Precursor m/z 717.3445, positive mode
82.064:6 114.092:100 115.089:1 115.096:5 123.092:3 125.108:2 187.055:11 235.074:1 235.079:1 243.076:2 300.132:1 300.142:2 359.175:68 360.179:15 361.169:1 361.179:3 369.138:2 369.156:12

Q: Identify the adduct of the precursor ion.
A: [2M+H]+
Q: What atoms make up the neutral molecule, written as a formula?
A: C15H26N4O4S
Q: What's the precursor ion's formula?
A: C30H53N8O8S2+
Q: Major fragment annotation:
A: 123.092 C7H11N2+; 114.092 C6H12NO+; 82.064 C5H8N+
Q: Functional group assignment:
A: amide; methoxy; sulfonamide; pyrrolidine; pyrazole
Q: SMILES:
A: O=S(=O)(c1c(C)nn(CC)c1C)N1CCCC1(COC)C(=O)NC
Q: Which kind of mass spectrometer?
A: Bruker timsTOF Pro 2
Q: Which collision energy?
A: stepped 20/40/60 eV
Q: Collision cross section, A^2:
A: 266.2
